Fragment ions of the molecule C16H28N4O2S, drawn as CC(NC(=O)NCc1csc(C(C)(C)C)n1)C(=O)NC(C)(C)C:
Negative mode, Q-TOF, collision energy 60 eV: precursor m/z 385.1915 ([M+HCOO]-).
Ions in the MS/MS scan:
picco 87.056 int. 18 = C3H7N2O-; picco 115.059 int. 3; picco 126.092 int. 12 = C7H12NO-; picco 143.119 int. 100 = C7H15N2O-; picco 169.078 int. 3; picco 169.082 int. 4 = C8H13N2S-
